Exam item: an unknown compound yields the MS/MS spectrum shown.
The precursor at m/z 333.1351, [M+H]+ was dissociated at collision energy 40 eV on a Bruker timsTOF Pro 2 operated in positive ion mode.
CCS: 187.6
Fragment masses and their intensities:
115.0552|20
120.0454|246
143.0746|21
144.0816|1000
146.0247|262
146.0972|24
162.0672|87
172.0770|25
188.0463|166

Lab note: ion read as [M+H]+, so M = 333.1351 - 1.0073 = 332.1278 Da.
Accurate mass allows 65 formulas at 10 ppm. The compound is C19H16N4O2 (+1.5 ppm, 14 rings plus double bonds).
Fragment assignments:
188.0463 C9H6N3O2+, loss of C10H11N
162.0672 C8H8N3O+, loss of C11H9NO
144.0816 C10H10N+, loss of C9H7N3O2
120.0454 C7H6NO+, loss of C12H11N3O
What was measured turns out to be Cc1ccc2c(CC(=O)Nc3ccc(-c4nnco4)cc3)c[nH]c2c1, i.e. C19H16N4O2.
